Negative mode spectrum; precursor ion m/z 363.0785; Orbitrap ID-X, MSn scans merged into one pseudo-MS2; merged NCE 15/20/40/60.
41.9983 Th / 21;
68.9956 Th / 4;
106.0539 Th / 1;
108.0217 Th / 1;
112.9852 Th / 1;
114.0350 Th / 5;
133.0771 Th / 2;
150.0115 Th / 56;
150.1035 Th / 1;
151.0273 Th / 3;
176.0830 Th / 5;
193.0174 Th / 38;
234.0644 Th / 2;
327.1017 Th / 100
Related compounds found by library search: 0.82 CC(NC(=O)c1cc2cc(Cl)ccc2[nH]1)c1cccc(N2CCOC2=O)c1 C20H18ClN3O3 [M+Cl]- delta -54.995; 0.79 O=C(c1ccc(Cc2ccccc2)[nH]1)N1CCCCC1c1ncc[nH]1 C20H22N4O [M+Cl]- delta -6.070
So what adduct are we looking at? [M+Cl]-
Neutral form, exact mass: 328.1091
Chemical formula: C17H17ClN4O
Please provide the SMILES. O=C(c1cc2cc(Cl)ccc2[nH]1)N1CCCCC1c1ncc[nH]1
Proper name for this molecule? 5-chloro-2-[2-(1H-imidazol-2-yl)piperidine-1-carbonyl]-1H-indole
